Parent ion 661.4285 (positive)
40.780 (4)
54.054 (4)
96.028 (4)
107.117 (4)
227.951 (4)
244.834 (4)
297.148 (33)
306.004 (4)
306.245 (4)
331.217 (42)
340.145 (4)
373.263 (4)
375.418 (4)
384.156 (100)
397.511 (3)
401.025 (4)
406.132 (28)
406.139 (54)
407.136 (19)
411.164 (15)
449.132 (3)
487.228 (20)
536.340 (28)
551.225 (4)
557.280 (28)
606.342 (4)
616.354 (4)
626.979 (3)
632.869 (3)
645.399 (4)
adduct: [2M+H]+
formula: C17H28F2N2O2
instrument: Bruker timsTOF Pro 2
collision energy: 20/40/60 eV combined
ccs: 258.7
